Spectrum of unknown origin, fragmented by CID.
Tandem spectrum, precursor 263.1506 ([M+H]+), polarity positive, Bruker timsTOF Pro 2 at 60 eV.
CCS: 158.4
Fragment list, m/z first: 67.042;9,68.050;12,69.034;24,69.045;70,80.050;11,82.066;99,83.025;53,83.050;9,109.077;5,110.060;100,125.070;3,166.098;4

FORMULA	C13H18N4O2
SMILES	Cc1noc(C2CCN(Cc3nc(C)c(C)o3)C2)n1
